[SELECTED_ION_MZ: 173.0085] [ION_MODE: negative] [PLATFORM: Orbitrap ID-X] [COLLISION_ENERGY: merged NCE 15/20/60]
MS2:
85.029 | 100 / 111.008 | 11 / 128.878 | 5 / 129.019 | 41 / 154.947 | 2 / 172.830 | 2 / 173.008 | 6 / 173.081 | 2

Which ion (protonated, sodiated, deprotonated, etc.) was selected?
[M-H]-
Possible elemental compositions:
C5HF3N4 (+2.6 ppm), C6H6O6 (-3.8 ppm), C7H7FO2S (+4.0 ppm); 4 CHNOPSFCl formulas within 5 ppm
Which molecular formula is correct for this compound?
C6H6O6
Key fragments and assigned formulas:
129.019 C5H5O4-, 111.008 C5H3O3-, 85.029 C4H5O2-
Class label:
Tricarboxylic acids and derivatives
Biosynthetic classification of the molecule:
Fatty acids / Fatty Acids and Conjugates / Dicarboxylic acids
Give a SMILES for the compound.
O=C(O)C=C(CC(=O)O)C(=O)O
Producer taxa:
Oryza sativa, Homo sapiens, Aconitum japonicum, among others
